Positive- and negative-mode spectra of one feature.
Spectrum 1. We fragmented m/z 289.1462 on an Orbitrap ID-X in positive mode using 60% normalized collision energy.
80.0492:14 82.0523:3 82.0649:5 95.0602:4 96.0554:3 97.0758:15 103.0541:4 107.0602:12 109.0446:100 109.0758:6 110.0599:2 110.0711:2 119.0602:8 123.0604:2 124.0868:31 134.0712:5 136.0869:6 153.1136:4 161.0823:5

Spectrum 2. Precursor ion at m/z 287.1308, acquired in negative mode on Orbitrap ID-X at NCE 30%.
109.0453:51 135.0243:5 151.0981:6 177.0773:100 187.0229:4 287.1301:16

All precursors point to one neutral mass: 288.1389 from 289.1462 as [M+H]+, 288.1381 from 287.1308 as [M-H]-.
formula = C15H17FN4O
fragments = from the [M-H]- precursor, 177.0773 C8H9N4O-, 151.0981 C7H11N4-, 109.0453 C7H6F-
smiles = O=C(Cc1cccc(F)c1)Nc1cn[nH]c1C1CCNC1
